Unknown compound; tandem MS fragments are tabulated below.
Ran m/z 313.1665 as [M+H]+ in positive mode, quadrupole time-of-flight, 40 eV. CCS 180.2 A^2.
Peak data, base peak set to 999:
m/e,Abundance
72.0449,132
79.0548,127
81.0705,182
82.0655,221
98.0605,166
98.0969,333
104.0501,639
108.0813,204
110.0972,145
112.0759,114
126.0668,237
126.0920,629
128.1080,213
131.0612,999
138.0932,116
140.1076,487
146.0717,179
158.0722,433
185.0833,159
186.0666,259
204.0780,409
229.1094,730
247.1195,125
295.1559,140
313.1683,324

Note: [M+H]+ assumed; M = 313.1665 - 1.0073 = 312.1592 Da.
Considering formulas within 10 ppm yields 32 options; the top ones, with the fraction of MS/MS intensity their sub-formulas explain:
C8H22FN8O2P +1.6 ppm, 72%
C14H21FN4O3 -1.7 ppm, 69%
C17H20N4O2 +1.9 ppm, 98%
C10H17FN10O +6.9 ppm, 87%
m/z 204.0780 cannot arise from C10H17FN10O, but from C17H20N4O2 it is readily C10H10N3O2+.
The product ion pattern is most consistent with C17H20N4O2 (mass error +1.9 ppm, RDBE 10).
Sub-formulas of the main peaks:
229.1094 C12H13N4O+, loss of C5H8O
158.0722 C9H8N3+, loss of C8H13NO2
140.1076 C8H14NO+, loss of C9H7N3O
126.0920 C7H12NO+, loss of C10H9N3O
104.0501 C7H6N+, loss of C10H15N3O2
ID: O=C(Cn1cnc(-c2ccccc2)n1)N1CCOCC2(CC2)C1  FORMULA: C17H20N4O2
